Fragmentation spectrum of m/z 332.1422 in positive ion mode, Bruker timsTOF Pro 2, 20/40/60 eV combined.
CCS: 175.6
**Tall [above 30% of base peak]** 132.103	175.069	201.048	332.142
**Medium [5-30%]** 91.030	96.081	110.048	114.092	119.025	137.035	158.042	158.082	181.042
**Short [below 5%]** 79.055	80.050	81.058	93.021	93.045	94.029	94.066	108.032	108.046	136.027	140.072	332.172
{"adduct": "[M+H]+", "formula": "C14H19F2N3O4", "smiles": "O=C(Nc1cccc(OCC(F)F)n1)N1CC(CO)CC1CO", "name": "N-[6-(2,2-difluoroethoxy)pyridin-2-yl]-2,4-bis(hydroxymethyl)pyrrolidine-1-carboxamide"}
